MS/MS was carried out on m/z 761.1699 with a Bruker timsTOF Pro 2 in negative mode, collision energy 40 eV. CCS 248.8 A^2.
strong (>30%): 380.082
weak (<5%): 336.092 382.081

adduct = [2M-H]-
formula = C18H15N5O3S
fragments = 380.082 C18H14N5O3S-
smiles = c1csc(-c2nn(-c3ccccc3)cc2C(=O)NCCc2nc(=O)o[nH]2)c1
